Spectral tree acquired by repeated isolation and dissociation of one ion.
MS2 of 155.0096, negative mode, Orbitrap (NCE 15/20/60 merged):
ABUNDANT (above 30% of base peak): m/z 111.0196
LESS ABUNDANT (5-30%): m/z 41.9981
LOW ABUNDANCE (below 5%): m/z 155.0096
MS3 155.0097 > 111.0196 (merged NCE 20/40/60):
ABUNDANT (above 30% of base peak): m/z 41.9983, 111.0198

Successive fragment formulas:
C5H3N2O4- -(CO2)-> C4H3N2O2-
What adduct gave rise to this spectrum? [M-H]-. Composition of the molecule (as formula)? C5H4N2O4. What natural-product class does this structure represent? Alkaloids / Pseudoalkaloids. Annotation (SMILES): O=C(O)c1cc(=O)[nH]c(=O)[nH]1. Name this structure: Orotate. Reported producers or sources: Homo sapiens.
